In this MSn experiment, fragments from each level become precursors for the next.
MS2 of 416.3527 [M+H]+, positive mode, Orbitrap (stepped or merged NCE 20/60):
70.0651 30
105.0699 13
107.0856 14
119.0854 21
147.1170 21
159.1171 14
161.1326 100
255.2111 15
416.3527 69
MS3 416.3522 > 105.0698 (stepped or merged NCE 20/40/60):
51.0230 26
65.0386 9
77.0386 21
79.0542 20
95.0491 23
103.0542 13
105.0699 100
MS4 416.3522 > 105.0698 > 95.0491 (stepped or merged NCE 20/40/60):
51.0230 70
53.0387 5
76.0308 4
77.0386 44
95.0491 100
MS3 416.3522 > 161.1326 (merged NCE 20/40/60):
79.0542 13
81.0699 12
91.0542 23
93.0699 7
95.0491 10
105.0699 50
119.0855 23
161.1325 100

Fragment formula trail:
C27H46NO2+ -(C19H37NO2)-> C8H9+
C27H46NO2+ -(C15H29NO2)-> C12H17+
1. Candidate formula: C27H45NO2
2. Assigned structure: CC1CCC2(NC1)OC1CC3C4CCC5CC(O)CCC5(C)C4CCC3(C)C1C2C
3. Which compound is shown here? Tomatidine
